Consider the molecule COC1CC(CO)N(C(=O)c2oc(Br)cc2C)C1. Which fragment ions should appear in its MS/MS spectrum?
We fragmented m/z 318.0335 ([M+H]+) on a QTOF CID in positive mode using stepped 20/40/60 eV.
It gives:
- s > 30 %: 186.939 [C6H4BrO2+]
- m 5–30 %: 130.950 [C4H4Br+] 158.082 [C7H12NO3+] 300.024 [C12H15BrNO3+] 318.034 [C12H17BrNO4+]
- w ≤ 5 %: 82.066 [C5H8N+] 114.092 [C6H12NO+] 267.997 [C11H11BrNO2+]
